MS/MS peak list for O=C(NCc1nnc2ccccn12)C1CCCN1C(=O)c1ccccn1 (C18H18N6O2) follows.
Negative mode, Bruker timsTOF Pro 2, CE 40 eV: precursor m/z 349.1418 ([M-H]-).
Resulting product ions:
91.0294 | 3; 118.0417 | 100; 145.0415 | 2; 147.0553 | 19; 147.0615 | 7; 172.0403 | 29; 173.0486 | 5; 175.0871 | 4; 242.0684 | 3
CCS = 177.3
